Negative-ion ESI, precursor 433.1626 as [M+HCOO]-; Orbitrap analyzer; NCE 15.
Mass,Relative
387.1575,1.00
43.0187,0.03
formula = C21H20N6O2
precursor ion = C22H21N6O4-
fragments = 387.1575 C21H19N6O2-
neutral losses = CH2O2 (formic acid from the adduct) to 387.1575
name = N-[2-(morpholin-4-yl)-1H-1,3-benzodiazol-5-yl]-3-phenyl-1H-pyrazole-4-carboxamide
smiles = O=C(Nc1ccc2nc(N3CCOCC3)[nH]c2c1)c1cn[nH]c1-c1ccccc1
